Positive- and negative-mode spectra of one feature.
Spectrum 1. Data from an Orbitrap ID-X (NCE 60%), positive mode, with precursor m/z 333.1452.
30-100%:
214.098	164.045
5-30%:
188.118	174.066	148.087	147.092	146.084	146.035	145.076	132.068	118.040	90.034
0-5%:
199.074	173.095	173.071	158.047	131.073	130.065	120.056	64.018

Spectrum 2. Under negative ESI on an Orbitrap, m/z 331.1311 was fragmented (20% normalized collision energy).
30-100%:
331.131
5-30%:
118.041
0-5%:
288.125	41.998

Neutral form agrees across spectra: 332.1379 from 333.1452 as [M+H]+; 332.1384 from 331.1311 as [M-H]-.
1. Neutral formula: C18H16N6O
2. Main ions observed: from the [M-H]- precursor, 118.041 C6H4N3-
3. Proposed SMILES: c1(C)cc(C)nn1-c1ccc(NC(=O)c2[nH]nc3ncccc23)cc1
